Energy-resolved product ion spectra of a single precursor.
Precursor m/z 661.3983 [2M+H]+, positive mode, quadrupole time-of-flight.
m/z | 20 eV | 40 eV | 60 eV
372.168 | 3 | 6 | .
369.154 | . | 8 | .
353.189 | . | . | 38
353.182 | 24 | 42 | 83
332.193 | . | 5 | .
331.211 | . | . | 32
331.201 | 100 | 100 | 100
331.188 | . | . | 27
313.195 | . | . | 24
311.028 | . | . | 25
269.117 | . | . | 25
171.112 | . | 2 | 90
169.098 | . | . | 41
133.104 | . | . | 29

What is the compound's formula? C19H26N2O3
Compound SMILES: Cc1cc(C)c(CC(=O)N2CCC(CN3CCOC3=O)C2)c(C)c1
Any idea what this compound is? 3-({1-[2-(2,4,6-trimethylphenyl)acetyl]pyrrolidin-3-yl}methyl)-1,3-oxazolidin-2-one
